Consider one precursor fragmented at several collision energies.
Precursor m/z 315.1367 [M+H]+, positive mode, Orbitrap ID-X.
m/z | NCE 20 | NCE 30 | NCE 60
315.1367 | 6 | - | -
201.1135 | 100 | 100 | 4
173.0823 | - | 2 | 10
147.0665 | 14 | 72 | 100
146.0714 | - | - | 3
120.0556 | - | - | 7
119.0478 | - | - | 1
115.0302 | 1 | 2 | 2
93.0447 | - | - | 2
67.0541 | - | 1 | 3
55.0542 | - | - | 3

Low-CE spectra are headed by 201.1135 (C11H13N4+); high-CE spectra are headed by 147.0665 (C7H7N4+).
1. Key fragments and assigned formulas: 201.1135 C11H13N4+, 147.0665 C7H7N4+
2. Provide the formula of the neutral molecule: C15H15FN6O
3. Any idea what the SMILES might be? Fc1cnc(OC2CCN(c3nccn4nccc34)CC2)nc1
